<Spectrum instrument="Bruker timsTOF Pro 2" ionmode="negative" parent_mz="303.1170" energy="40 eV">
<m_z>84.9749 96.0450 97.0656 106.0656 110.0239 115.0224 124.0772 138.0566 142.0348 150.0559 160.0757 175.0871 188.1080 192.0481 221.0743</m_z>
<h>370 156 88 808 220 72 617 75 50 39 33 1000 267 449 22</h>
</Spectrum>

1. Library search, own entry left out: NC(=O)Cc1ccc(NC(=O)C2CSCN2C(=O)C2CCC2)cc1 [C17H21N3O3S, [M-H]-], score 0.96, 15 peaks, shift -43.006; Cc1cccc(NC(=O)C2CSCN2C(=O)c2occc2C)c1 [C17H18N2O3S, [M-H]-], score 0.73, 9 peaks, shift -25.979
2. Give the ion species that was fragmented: [M-H]-
3. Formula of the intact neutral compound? C16H20N2O2S
4. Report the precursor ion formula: C16H19N2O2S-
5. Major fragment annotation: 192.0481 C10H10NOS-, 175.0871 C10H11N2O-, 138.0566 C7H8NO2-, 124.0772 C7H10NO-, 106.0656 C7H8N-, 97.0656 C6H9O-, 96.0450 C5H6NO-, 84.9749 C3HOS-
6. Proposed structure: Cc1ccccc1NC(=O)C1CSCN1C(=O)C1CCC1
